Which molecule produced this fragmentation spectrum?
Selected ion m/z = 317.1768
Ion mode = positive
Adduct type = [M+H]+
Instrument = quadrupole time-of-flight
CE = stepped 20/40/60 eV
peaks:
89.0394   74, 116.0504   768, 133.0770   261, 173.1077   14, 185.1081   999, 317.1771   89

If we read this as [M+H]+, the neutral should be 317.1768 - 1.0073 = 316.1695 Da.
Formula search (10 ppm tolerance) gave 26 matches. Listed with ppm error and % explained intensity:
C20H20N4 +2.3 ppm, 100%
C19H25ClN2 -3.5 ppm, 100%
C10H18F2N10 +3.6 ppm, 100%
Result: C20H20N4 (+2.3 ppm, RDBE 13). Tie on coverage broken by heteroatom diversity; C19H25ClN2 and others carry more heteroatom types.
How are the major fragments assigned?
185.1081 C12H13N2+, loss of C8H8N2
133.0770 C8H9N2+, loss of C12H12N2
116.0504 C8H6N+, loss of C12H15N3
89.0394 C7H5+, loss of C13H16N4
Q: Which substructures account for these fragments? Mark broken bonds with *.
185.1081 *C1CCCN1Cc1ccc(C#N)cc1
133.0770 *c1nc2cc(C)ccc2[nH]1
116.0504 *Cc1ccc(C#N)cc1
89.0394 *Cc1ccc(*)cc1
Top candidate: 4-{[2-(5-methyl-1H-1,3-benzodiazol-2-yl)pyrrolidin-1-yl]methyl}benzonitrile, C20H20N4, SMILES N1(Cc2ccc(C#N)cc2)CCCC1c1nc2cc(C)ccc2[nH]1
